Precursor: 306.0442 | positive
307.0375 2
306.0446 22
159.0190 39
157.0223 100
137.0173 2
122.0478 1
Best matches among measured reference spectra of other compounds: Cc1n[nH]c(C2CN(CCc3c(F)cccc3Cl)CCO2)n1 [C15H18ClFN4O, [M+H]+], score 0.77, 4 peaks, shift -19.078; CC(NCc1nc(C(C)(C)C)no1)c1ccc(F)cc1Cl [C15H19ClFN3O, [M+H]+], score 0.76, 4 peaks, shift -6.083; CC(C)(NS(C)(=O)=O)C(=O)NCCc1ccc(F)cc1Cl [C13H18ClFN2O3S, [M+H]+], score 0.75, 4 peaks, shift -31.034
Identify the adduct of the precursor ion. [M+H-NH3]+
Candidate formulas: C14H12ClFN4O2 (+0.6 ppm), C9H12F2N6O3S (-7.7 ppm), C9H18ClF2N2O4P (-8.1 ppm), C18H6N6O (+9.8 ppm); 95 CHNOPSFCl formulas within 10 ppm
Determine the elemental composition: C14H12ClFN4O2
Compound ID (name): N2-[2-(2-chloro-4-fluorophenyl)ethyl]pyrazine-2,3-dicarboxamide
Suggested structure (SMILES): NC(=O)c1nccnc1C(=O)NCCc1ccc(F)cc1Cl
Instrument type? Bruker timsTOF Pro 2
Energy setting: 20 eV
CCS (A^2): 158.5
